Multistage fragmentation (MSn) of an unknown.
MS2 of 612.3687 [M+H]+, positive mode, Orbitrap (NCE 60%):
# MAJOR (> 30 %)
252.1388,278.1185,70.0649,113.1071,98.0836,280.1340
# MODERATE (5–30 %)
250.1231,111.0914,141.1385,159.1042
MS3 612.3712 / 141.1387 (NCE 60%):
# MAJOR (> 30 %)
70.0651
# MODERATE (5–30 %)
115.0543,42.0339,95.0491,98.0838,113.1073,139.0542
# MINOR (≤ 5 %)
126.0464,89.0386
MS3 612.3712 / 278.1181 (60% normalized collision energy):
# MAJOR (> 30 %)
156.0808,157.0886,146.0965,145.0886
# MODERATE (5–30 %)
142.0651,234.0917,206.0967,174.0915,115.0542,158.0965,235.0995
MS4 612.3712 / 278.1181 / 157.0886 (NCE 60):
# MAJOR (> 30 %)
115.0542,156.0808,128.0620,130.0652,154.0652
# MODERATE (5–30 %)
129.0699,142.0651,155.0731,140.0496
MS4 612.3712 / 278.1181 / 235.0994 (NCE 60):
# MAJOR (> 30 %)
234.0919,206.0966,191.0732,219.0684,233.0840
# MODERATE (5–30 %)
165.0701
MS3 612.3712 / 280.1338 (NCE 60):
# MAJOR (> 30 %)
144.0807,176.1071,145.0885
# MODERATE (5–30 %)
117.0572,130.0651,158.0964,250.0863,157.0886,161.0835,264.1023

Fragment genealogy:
C37H47FN5O2+, minus C29H30FN3O2 gives C8H17N2+
C37H47FN5O2+, minus C19H31FN4 gives C18H16NO2+, minus C7H5O2 gives C11H11N+
C37H47FN5O2+, minus C19H31FN4 gives C18H16NO2+, minus C2H3O gives C16H13NO+
C37H47FN5O2+, minus C19H29FN4 gives C18H18NO2+
formula	C37H46FN5O2
smiles	Cc1c(C)n(CCCN2CCN(C)CC2)c2ccc(Oc3cccc(C(=O)N4CCN(CCc5ccc(F)cc5)CC4)c3)cc12
